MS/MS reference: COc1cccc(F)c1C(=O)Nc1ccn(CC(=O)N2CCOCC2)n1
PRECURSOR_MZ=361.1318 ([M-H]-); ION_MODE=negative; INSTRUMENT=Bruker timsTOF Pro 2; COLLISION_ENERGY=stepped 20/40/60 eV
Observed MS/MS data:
**Abundant, over 30%** 95.031, 235.083, 361.132, 125.041
**Less abundant, 5 to 30%** 235.090, 166.023, 75.023, 111.023, 159.055
**Low abundance, up to 5%** 96.043, 149.060, 111.028, 235.114, 166.029
